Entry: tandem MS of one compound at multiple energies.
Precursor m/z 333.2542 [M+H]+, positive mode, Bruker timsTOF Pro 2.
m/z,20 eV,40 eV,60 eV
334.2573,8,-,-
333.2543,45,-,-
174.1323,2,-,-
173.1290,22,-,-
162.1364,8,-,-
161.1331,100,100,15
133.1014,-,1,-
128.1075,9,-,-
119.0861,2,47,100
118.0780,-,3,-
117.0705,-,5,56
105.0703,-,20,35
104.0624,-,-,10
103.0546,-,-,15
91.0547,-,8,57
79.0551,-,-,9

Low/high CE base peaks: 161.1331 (C12H17+) / 119.0861 (C9H11+).
Q: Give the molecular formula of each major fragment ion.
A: 173.1290 C8H17N2O2+; 161.1331 C12H17+; 119.0861 C9H11+; 117.0705 C9H9+; 105.0703 C8H9+; 103.0546 C8H7+; 91.0547 C7H7+
Q: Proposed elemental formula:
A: C20H32N2O2
Q: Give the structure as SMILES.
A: CC(C)Cc1ccc(C(C)NC(=O)CN(C)CC2CCOC2)cc1
